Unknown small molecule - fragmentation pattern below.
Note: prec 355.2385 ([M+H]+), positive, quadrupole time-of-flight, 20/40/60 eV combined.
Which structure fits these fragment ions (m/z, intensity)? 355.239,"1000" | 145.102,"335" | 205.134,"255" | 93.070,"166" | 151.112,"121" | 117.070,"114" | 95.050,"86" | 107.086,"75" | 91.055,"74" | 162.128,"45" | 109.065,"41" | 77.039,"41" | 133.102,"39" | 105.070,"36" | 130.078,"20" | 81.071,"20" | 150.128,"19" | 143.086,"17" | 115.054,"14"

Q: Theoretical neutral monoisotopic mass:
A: 354.2307
Q: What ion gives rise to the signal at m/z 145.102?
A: C11H13+
Q: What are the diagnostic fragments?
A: 91.055 = benzyl/tropylium, 77.039 = phenyl
Q: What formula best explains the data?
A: C22H30N2O2
Q: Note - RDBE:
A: 9
Q: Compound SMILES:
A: C(=O)(NCCC1Cc2ccccc2C1)NC12CC3CC(CC(O)(C3)C1)C2
